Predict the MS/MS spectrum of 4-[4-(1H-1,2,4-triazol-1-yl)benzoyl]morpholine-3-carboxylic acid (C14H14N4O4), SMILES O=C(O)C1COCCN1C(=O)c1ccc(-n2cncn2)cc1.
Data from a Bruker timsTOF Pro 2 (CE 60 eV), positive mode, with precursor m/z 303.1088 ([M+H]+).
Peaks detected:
big peaks (above 30% of base peak)	145.0644
mid-size peaks (5-30%)	90.0342 [C6H4N+]	91.0547	117.0453	118.0528	119.0609	145.0422	190.0624
